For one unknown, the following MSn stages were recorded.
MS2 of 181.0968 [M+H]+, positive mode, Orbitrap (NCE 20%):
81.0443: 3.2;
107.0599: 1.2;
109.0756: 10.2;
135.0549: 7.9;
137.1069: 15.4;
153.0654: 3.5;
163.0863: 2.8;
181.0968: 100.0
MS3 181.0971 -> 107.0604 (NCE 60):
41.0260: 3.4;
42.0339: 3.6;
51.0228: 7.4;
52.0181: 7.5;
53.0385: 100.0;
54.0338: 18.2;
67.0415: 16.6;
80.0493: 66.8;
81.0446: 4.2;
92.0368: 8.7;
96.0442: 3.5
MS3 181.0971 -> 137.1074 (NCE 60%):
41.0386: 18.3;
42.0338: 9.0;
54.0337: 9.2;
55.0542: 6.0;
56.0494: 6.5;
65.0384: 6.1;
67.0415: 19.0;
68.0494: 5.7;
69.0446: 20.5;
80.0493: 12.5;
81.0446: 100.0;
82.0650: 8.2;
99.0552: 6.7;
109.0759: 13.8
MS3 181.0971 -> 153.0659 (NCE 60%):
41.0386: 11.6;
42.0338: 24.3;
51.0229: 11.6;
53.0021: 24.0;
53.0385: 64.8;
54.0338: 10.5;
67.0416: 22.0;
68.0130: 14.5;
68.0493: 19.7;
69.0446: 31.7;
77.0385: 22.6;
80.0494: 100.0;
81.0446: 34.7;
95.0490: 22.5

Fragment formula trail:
C9H13N2O2+ -(C3H6O2)-> C6H7N2+
C9H13N2O2+ -(CO2)-> C8H13N2+
C9H13N2O2+ -(C2H4)-> C7H9N2O2+
1. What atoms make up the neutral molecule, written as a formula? C9H12N2O2
2. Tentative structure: CCn1ncc(C(=O)O)c1C1CC1
